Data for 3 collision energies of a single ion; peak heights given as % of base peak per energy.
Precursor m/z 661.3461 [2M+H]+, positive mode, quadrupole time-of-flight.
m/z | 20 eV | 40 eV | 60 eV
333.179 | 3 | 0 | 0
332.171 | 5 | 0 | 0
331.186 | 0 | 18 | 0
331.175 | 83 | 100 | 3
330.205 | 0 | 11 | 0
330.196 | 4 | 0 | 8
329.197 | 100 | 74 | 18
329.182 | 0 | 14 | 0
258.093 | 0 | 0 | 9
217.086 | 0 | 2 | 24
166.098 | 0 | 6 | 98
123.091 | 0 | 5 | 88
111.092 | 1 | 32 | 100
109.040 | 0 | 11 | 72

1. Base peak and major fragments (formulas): 331.175 C17H23N4O3+, 123.091 C7H11N2+, 109.040 C5H5N2O+
2. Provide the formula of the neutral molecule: C17H22N4O3
3. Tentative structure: CC(C)CNC(=O)COc1ccc(NC(=O)c2cnn(C)c2)cc1
